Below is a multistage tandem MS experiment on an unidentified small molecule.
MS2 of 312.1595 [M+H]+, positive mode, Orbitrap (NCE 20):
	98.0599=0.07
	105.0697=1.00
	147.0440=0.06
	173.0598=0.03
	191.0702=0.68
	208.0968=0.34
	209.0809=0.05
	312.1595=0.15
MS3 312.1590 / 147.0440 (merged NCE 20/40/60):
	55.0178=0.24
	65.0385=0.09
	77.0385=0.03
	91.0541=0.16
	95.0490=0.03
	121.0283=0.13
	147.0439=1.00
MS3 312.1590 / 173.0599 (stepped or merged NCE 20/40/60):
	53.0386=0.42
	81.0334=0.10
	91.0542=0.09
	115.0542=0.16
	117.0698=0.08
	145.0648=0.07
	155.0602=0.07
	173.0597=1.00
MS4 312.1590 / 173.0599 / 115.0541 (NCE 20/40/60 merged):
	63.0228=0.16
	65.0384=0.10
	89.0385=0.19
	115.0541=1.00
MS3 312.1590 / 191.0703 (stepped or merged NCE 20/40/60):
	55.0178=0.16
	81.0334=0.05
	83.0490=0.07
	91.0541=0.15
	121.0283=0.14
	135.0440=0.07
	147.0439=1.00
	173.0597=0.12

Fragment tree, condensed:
C19H22NO3+, minus C10H15NO gives C9H7O2+
C19H22NO3+, minus C8H13NO gives C11H9O2+, minus C2H2O2 gives C9H7+
C19H22NO3+, minus C8H11N gives C11H11O3+
FORMULA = C19H21NO3
NAME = 3-(2,3-dihydro-1,4-benzodioxin-2-yl)-N-(1-phenylethyl)propanamide
SMILES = CC(NC(=O)CCC1COc2ccccc2O1)c1ccccc1
